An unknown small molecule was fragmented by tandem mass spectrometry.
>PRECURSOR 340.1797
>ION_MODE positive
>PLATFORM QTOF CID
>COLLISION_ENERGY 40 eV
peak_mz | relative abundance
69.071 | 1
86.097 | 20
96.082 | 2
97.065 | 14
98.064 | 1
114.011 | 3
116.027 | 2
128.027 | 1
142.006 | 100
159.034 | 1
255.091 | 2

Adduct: [M+H]+
Formula: C17H26ClN3O2
Groups: amide, tertiary amine, piperidine, aryl chloride
Smiles: Cn1cc(Cl)cc1C(=O)NCC1(N2CCCCC2)CCOCC1
